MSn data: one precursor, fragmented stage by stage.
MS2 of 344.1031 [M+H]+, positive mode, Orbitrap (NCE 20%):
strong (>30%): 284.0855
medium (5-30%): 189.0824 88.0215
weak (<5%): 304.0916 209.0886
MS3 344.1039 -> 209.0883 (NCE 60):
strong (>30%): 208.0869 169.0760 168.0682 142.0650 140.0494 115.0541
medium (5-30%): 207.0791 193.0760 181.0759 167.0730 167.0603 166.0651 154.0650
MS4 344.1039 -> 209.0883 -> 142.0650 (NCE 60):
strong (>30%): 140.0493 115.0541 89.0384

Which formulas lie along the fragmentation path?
C15H17F3N3OS+ -(C4H6FNOS)-> C11H11F2N2+ -(CH3F2N)-> C10H8N+
Formula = C15H16F3N3OS
Smiles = O=C(NCCc1c(C(F)(F)F)[nH]c2ccccc12)C1CSCN1
